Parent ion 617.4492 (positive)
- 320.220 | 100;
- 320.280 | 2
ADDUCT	[2M+Na]+
FORMULA	C17H31NO3
INSTRUMENT	Bruker timsTOF Pro 2
COLLISION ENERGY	20 eV
CCS	254.1
